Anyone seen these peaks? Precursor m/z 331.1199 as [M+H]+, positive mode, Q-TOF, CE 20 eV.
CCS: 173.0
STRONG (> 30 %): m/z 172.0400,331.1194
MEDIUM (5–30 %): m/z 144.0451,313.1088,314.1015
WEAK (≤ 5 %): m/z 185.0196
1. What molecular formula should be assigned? C19H14N4O2
2. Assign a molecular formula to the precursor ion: C19H15N4O2+
3. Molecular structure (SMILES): O=C(Nc1cccc(-c2ccn[nH]2)c1)c1cc2ccccc2c(=O)[nH]1
4. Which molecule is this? 1-oxo-N-[3-(1H-pyrazol-5-yl)phenyl]-1,2-dihydroisoquinoline-3-carboxamide
